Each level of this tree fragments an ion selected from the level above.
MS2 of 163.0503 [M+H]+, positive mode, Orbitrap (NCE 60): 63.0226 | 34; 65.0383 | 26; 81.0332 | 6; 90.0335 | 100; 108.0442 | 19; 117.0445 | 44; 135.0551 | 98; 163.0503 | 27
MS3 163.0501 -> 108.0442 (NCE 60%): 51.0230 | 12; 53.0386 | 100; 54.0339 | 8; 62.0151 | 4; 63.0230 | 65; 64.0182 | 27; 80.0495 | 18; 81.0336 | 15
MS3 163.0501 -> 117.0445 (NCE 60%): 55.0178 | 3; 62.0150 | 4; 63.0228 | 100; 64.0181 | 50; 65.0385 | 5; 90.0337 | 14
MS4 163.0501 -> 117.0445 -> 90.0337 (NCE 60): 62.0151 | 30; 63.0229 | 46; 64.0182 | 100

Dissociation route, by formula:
C8H7N2O2+ -(C2HNO)-> C6H6NO+
C8H7N2O2+ -(CH2O2)-> C7H5N2+ -(CHN)-> C6H4N+
Molecular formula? C8H6N2O2. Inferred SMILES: O=C(O)c1cccn2ccnc12.
